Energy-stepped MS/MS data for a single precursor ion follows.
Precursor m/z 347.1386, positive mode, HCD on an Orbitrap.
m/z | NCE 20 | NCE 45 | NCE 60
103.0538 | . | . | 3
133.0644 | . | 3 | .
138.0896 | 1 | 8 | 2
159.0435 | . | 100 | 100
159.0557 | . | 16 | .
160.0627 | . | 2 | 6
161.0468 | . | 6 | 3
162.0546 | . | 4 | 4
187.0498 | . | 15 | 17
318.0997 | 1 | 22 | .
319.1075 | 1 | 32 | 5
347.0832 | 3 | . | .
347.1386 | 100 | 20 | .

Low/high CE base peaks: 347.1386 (C21H19N2O3+) / 159.0435 (C10H7O2+).
1. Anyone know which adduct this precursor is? [M+H]+
2. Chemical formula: C21H18N2O3
3. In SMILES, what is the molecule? CCOc1ccc(NC(=O)c2oc3ccccc3c2C)c2cccnc12
4. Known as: N-(8-ethoxyquinolin-5-yl)-3-methyl-1-benzofuran-2-carboxamide
